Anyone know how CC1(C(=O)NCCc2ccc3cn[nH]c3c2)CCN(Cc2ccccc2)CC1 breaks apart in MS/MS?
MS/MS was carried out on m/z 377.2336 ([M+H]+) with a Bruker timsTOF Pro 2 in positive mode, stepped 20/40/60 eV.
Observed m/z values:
377.234	100	C23H29N4O+
285.172	2	C16H21N4O+
252.150	5	C16H18N3+
235.124	4
216.139	9	C14H18NO+
188.144	6	C13H18N+
145.076	4	C9H9N2+
126.092	5	C7H12NO+
98.097	7	C6H12N+
96.081	13	C6H10N+
91.055	70	C7H7+
Ion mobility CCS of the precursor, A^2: 189.2
